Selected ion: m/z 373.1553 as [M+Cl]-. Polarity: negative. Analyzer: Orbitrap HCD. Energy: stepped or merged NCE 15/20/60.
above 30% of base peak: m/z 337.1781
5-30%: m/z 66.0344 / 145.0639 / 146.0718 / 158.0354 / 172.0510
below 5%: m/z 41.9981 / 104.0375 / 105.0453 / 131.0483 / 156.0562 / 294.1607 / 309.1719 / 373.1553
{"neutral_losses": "ClH (hydrogen chloride) to 337.1781", "formula": "C18H22N6O", "smiles": "Cc1nnnn1-c1cccc(NC(=O)C(CC(C)C)n2cccc2)c1"}
